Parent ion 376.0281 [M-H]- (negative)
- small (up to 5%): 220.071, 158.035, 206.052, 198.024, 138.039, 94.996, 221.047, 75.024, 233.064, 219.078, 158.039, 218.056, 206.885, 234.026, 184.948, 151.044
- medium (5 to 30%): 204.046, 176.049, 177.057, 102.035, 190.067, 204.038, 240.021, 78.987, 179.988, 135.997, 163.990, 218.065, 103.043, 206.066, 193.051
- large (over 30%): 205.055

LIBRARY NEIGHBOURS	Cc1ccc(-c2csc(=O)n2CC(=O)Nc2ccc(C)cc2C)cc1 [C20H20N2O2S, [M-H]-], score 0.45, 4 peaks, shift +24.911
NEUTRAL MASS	377.0349
FORMULA	C15H12ClN5O3S
SMILES	CS(=O)(=O)c1ccc(Cl)c(C(=O)Nc2cccc(-c3nnn[nH]3)c2)c1
INSTRUMENT	Bruker timsTOF Pro 2
COLLISION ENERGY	60 eV
CCS	175.8
